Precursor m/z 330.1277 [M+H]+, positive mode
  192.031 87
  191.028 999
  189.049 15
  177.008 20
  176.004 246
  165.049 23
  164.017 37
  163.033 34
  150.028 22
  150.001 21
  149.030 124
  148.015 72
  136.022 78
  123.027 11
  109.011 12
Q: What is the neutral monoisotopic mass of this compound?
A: 329.1198
Q: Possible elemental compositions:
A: C11H18F3N3O5 (+1.7 ppm), C17H19N3O2S (+1.9 ppm), C16H24ClNO2S (-3.7 ppm), C12H19F4N3OS (+5.9 ppm), C17H16FN3O3 (+8.7 ppm); 54 CHNOPSFCl formulas within 10 ppm
Q: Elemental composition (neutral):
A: C17H19N3O2S
Q: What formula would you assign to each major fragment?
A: 191.028 C9H7N2OS+, 176.004 C8H4N2OS+, 163.033 C8H7N2S+
Q: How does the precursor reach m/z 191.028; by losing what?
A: C8H13NO
Q: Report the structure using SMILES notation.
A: N(C(=O)C1(C(=O)NC2CC2)CCC1)=c1sc2ccccc2n1C
Q: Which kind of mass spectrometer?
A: Bruker timsTOF Pro 2
Q: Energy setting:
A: 60 eV
Q: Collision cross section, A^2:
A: 177.6
